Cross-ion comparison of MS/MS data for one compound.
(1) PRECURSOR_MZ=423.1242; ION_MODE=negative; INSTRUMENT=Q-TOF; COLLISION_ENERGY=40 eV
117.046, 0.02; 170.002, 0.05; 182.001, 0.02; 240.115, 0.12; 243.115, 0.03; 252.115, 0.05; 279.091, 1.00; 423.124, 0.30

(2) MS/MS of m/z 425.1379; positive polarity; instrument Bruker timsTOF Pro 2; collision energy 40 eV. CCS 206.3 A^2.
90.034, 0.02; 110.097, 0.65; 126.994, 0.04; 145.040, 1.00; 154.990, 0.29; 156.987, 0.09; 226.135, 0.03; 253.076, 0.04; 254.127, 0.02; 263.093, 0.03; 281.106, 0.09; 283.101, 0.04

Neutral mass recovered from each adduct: 424.1315 from 423.1242 as [M-H]-; 424.1306 from 425.1379 as [M+H]+.
Q: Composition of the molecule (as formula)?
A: C22H21ClN4O3
Q: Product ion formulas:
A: from the [M-H]- precursor, 279.091 C14H16ClN2O2-; 252.115 C15H14N3O-; 240.115 C14H14N3O-; 170.002 C7H5ClNO2-
Q: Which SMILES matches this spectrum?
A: O=C(c1cc(O)cc(Cl)c1)N1CCC2C1CCCN2C(=O)c1n[nH]c2ccccc12
